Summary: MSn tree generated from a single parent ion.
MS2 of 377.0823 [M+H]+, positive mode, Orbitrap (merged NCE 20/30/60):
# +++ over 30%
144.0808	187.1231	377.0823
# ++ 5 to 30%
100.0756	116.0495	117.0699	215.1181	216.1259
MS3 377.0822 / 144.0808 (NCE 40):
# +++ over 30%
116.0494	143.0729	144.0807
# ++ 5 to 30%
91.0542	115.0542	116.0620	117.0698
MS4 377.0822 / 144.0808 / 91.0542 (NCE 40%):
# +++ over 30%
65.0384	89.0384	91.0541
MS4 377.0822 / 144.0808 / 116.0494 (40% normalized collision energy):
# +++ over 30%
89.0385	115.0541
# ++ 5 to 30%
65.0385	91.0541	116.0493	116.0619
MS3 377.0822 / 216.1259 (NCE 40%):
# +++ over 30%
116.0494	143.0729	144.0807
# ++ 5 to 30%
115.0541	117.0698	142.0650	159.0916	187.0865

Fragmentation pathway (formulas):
C19H19Cl2N2O2+, minus C9H9Cl2NO2 gives C10H10N+, minus C3H3N gives C7H7+
C19H19Cl2N2O2+, minus C9H9Cl2NO2 gives C10H10N+, minus C2H4 gives C8H6N+
C19H19Cl2N2O2+, minus C6H3Cl2O gives C13H16N2O+
formula	C19H18Cl2N2O2
smiles	CC(Oc1ccc(Cl)cc1Cl)C(=O)NN=C1CCCc2ccccc21
